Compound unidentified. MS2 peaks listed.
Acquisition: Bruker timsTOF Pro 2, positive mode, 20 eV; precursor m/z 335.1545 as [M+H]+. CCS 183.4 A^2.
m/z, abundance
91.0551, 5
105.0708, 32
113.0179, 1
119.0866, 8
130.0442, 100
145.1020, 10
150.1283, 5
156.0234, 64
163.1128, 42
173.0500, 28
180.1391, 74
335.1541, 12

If [M+H]+ is correct, the neutral compound is 335.1545 - 1.0073 = 334.1472 Da.
Formula: C16H22N4O2S, +2.6 ppm, RDBE 8 (one of 55 candidates at 10 ppm).
Here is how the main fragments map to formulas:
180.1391 C11H18NO+, loss of C5H5N3OS
173.0500 C5H9N4OS+, loss of C11H14O
163.1128 C11H15O+, loss of C5H8N4OS
156.0234 C5H6N3OS+, loss of C11H17NO
145.1020 C11H13+, loss of C5H10N4O2S
130.0442 C4H8N3S+, loss of C12H15NO2
119.0866 C9H11+, loss of C7H12N4O2S
We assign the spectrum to 3-(5-ethyl-1,3,4-thiadiazol-2-yl)-1-(3-hydroxy-2,2-dimethyl-1-phenylpropyl)urea, formula C16H22N4O2S, SMILES CCc1nnc(NC(=O)NC(c2ccccc2)C(C)(C)CO)s1.
